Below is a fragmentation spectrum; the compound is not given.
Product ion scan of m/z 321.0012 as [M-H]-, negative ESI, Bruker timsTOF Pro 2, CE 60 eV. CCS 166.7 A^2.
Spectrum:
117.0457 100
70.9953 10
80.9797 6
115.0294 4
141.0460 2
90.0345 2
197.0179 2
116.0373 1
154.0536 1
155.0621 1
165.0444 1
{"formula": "C13H10N2O4S2", "groups": "carboxylic acid; aniline nitrogen; nitrile; sulfonamide; benzene ring; thiophene", "smiles": "Cc1cc(S(=O)(=O)Nc2cccc(C#N)c2)sc1C(=O)O"}
